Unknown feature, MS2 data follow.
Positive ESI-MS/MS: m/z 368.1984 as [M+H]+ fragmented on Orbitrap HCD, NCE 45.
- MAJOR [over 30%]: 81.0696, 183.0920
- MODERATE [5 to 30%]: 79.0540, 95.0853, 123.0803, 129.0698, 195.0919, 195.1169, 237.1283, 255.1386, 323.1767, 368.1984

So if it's [M+H]+, the molecule itself is 368.1984 - 1.0073 = 367.1911 Da.
Note: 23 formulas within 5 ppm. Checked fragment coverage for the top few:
C11H26FN9O2S -0.8 ppm, 91%
C14H25N9OS +2.3 ppm, 87%
C19H22FN7 -2.6 ppm, 85%
C21H25N3O3 +4.2 ppm, 100%
Preferred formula C21H25N3O3 -- +4.2 ppm, RDBE 11, strongest fragment support.
Candidate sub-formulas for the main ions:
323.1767 C20H23N2O2+, loss of formamide (or NH3 + CO) (CH3NO)
195.0919 C13H11N2+, loss of C8H15NO3
183.0920 C12H11N2+, loss of C9H15NO3
129.0698 C10H9+, loss of C11H17N3O3
95.0853 C7H11+, loss of C14H15N3O3
81.0696 C6H9+, loss of C15H17N3O3
79.0540 C6H7+, loss of C15H19N3O3
Likely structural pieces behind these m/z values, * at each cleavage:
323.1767 *c1nc(-c2ccc(C3CCC(CC(=O)O)CC3)cc2)c(C)nc1C
183.0920 *c1ccc(-c2nc(*)c(C)nc2C)cc1
95.0853 *CC1CCC(*)CC1
81.0696 *C1CCC(*)CC1
What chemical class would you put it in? Diazines / Pyrazines
What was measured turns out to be Cc1nc(C)c(-c2ccc(C3CCC(CC(=O)O)CC3)cc2)nc1C(N)=O, i.e. C21H25N3O3.
